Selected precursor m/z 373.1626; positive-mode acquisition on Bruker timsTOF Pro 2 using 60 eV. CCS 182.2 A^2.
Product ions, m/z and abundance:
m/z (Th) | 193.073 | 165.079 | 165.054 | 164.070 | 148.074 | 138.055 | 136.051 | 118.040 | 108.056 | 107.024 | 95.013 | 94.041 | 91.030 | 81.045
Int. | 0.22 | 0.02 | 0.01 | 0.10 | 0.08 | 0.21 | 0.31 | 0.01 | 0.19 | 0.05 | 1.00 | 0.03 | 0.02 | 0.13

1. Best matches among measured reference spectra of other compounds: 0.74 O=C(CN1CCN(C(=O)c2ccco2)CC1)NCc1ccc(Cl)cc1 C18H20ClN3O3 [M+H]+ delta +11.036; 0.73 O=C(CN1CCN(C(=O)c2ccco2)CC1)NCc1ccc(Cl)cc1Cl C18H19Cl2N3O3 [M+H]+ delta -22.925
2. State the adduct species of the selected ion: [M+H]+
3. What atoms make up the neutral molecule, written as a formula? C17H20N6O4
4. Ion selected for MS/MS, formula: C17H21N6O4+
5. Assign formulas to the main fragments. 193.073 C8H9N4O2+; 164.070 C9H10NO2+; 148.074 C9H10NO+; 138.055 C7H8NO2+; 95.013 C5H3O2+; 81.045 C4H5N2+
6. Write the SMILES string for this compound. Cn1c(=O)c2[nH]c(CN3CCN(C(=O)c4ccco4)CC3)nc2n(C)c1=O
